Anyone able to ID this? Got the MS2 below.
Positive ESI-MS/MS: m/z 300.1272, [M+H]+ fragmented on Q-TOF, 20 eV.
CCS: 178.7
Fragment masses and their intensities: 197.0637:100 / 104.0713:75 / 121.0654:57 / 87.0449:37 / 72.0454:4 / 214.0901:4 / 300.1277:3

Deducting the [M+H]+ adduct from the precursor gives 300.1272 - 1.0073 = 299.1199 Da.
27 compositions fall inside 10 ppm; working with C14H21NO4S (+2.7 ppm; RDBE 5).
Sub-formulas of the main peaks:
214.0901 C10H16NO2S+, loss of C4H6O2
197.0637 C10H13O2S+, loss of C4H9NO2
104.0713 C4H10NO2+, loss of C10H12O2S
87.0449 C4H7O2+, loss of C10H15NO2S
72.0454 C3H6NO+, loss of C11H16O3S
Fragment-to-structure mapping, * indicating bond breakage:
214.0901 *NC(C)c1ccc(S(=O)(=O)CC)cc1
197.0637 *C(C)c1ccc(S(=O)(=O)CC)cc1
104.0713 *NC(=O)CCOC
87.0449 *C(=O)CCOC
Top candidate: N-{1-[4-(ethanesulfonyl)phenyl]ethyl}-3-methoxypropanamide, C14H21NO4S, SMILES CCS(=O)(=O)c1ccc(C(C)NC(=O)CCOC)cc1
Stereo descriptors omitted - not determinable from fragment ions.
